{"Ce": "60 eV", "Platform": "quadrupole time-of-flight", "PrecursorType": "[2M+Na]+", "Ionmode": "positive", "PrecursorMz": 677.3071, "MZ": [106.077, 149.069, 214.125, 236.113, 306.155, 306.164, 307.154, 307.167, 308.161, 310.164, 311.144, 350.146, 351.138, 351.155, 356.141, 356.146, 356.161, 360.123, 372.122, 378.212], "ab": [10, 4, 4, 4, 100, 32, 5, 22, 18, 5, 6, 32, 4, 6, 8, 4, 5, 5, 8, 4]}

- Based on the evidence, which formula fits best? C18H21N3O3
- Functional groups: carboxylic acid; lactam; benzene ring; pyrazole
- Deduced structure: Cn1cc(C2C(C(=O)O)CCC(=O)N2CCc2ccccc2)cn1
